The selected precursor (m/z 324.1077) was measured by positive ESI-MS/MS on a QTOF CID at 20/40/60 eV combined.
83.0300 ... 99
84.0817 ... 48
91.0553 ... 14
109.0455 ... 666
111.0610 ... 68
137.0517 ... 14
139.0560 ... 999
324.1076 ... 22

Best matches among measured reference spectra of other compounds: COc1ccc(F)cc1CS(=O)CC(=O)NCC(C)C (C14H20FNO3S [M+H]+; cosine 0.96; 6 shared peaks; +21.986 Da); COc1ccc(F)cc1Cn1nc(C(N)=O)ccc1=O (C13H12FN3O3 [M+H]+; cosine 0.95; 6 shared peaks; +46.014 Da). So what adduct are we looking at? [M+H-NH3]+. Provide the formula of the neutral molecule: C16H21FN2O3S. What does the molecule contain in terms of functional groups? amide; methoxy; thioether; benzene ring; piperidine; aryl fluoride. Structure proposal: COc1ccc(F)cc1CSCC(=O)N1CCCCC1C(N)=O. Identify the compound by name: 1-(2-{[(5-fluoro-2-methoxyphenyl)methyl]sulfanyl}acetyl)piperidine-2-carboxamide.
